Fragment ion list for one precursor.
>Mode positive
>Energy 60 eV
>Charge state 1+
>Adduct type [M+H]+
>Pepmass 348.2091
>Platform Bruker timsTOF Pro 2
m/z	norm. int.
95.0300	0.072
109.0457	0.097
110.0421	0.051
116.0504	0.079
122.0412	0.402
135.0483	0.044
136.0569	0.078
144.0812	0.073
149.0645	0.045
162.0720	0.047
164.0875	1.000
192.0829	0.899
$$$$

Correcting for [M+H]+, the parent compound comes out at 348.2091 - 1.0073 = 347.2018 Da.
Candidate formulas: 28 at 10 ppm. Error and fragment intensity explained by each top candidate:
C19H26FN3O2 +2.6 ppm, 100%
C9H24F3N9O2 +3.8 ppm, 72%
C24H26FN -8.9 ppm, 100%
In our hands C19H26FN3O2 and C24H26FN covered the product ions equally; we went with C19H26FN3O2 (+2.6 ppm, RDBE 8).
Assign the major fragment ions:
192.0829 C11H11FNO+, loss of C8H16N2O
164.0875 C10H11FN+, loss of C9H16N2O2
162.0720 C10H9FN+, loss of C9H18N2O2
144.0812 C10H10N+, loss of C9H17FN2O2
136.0569 C8H7FN+, loss of C11H20N2O2
122.0412 C7H5FN+, loss of C12H22N2O2
110.0421 C6H5FN+, loss of C13H22N2O2
109.0457 C7H6F+, loss of C12H21N3O2; fluorobenzyl
95.0300 C6H4F+, loss of C13H23N3O2
These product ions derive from CCC(=O)NC1CCCN(C(=O)c2ccc(N3CCCC3)c(F)c2)C1, molecular formula C19H26FN3O2.
